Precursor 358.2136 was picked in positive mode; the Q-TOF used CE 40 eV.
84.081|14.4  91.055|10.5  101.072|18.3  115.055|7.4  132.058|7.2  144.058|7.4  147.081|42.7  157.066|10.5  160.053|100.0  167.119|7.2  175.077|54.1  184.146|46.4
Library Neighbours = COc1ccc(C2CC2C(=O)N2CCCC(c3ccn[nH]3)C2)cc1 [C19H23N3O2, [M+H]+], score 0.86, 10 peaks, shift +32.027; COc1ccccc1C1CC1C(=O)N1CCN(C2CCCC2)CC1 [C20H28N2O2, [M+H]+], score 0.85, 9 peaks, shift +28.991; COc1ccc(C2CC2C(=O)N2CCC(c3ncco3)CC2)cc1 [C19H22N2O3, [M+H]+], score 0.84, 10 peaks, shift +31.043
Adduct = [M+H]+
Formula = C20H27N3O3
Fragments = 184.146 C9H18N3O+; 175.077 C11H11O2+; 160.053 C8H6N3O+; 157.066 C11H9O+; 147.081 C10H11O+; 101.072 C4H9N2O+; 91.055 C7H7+; 84.081 C5H10N+
Diagnostic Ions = 91.055 = benzyl/tropylium; 84.081 = tetrahydropyridinium (piperidine type)
Smiles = COc1ccccc1C1CC1C(=O)N1CCC(N2CCCNC2=O)CC1
